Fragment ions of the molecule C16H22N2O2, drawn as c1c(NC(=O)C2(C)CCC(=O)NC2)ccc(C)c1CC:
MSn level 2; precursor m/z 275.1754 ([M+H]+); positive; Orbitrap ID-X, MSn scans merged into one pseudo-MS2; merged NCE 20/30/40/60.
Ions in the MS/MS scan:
ABUNDANT [above 30% of base peak]:
112.076	55.018	246.149	275.176
LESS ABUNDANT [5-30%]:
69.070	218.154	186.128	134.096	84.081	91.054	136.112
LOW ABUNDANCE [below 5%]:
162.091	56.049	41.039	117.070
